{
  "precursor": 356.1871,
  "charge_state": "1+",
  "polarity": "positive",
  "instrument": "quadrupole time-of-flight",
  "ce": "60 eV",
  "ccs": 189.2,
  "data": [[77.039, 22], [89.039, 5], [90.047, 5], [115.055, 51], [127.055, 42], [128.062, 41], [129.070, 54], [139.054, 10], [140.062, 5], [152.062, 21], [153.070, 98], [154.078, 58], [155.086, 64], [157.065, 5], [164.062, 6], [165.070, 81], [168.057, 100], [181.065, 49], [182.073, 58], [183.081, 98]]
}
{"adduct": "[M+H]+", "fragments": "183.081 C13H11O+; 168.057 C12H8O+; 153.070 C12H9+", "diagnostic_ions": "77.039 = phenyl", "formula": "C21H25NO4", "smiles": "O=C(O)C(CNCc1cccc(Oc2ccccc2)c1)C1CCOCC1"}
